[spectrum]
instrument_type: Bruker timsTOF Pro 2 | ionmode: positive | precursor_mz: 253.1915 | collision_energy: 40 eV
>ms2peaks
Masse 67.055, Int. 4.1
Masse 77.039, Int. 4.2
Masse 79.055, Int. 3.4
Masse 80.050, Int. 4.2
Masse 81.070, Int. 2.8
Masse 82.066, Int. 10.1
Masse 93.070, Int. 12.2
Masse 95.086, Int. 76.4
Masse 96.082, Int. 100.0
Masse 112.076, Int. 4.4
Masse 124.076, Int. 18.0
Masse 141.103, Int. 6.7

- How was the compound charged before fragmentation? [M+H]+
- Neutral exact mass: 252.1838
- What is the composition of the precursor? C14H25N2O2+
- Key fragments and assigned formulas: 124.076 C7H10NO+, 96.082 C6H10N+, 95.086 C7H11+, 93.070 C7H9+, 82.066 C5H8N+
- formula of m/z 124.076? C7H10NO+
- What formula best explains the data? C14H24N2O2
- Calc. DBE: 4
- Assigned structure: NC(=O)CC1(O)CCCN(CC2=CCCCC2)C1
